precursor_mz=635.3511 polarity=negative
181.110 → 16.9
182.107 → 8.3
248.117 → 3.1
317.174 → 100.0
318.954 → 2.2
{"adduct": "[2M-H]-", "neutral_mass": "318.1804", "formula": "C15H22N6O2", "precursor_ion": "C30H43N12O4-", "smiles": "Cc1n[nH]c(C)c1CC(=O)N(C)CC1OCCC1c1ncn[nH]1", "instrument": "Bruker timsTOF Pro 2", "collision_energy": "stepped 20/40/60 eV"}
